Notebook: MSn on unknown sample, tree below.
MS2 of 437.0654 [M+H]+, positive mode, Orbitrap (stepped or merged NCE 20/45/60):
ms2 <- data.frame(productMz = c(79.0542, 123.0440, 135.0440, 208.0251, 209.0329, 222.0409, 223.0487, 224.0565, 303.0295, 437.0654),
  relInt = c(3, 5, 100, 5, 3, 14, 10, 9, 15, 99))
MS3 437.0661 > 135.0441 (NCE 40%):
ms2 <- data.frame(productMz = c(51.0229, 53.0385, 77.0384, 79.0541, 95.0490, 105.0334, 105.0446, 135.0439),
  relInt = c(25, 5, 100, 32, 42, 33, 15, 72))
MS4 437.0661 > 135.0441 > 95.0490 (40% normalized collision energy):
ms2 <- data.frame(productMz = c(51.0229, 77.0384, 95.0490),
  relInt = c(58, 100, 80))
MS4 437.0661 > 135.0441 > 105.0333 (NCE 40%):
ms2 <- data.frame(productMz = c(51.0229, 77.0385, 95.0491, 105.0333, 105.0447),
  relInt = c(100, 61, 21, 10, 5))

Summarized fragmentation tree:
C19H21N2O4S3+ -(C11H14N2O2S3)-> C8H7O2+ -(C2O)-> C6H7O+
C19H21N2O4S3+ -(C11H14N2O2S3)-> C8H7O2+ -(CH2O)-> C7H5O+
{"formula": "C19H20N2O4S3", "smiles": "CC(C)(C)c1csc(-c2csc(S(=O)(=O)NCc3ccc4c(c3)OCO4)c2)n1", "name": "N-[(2H-1,3-BENZODIOXOL-5-YL)METHYL]-4-(4-TERT-BUTYL-1,3-THIAZOL-2-YL)THIOPHENE-2-SULFONAMIDE"}
